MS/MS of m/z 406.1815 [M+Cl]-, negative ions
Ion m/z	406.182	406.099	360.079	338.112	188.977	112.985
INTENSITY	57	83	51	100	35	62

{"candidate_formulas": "C20H26FN5O (-0.1 ppm), C20H34FNS2 (+1.2 ppm), C17H35F2NOS2 (-1.9 ppm), C22H30ClN3 (-2.0 ppm), C15H26F5N5 (+3.4 ppm); 21 CHNOPSFCl formulas within 5 ppm", "formula": "C20H26FN5O", "rdbe": "10", "groups": "tertiary amine; urea; benzene ring; piperidine; pyrrolidine; pyrazole; aryl fluoride", "smiles": "Cc1nn(-c2ccc(F)cc2)cc1CNC(=O)NC1CCN2CCCCC12", "instrument": "Orbitrap ID-X", "collision_energy": "NCE 15%"}
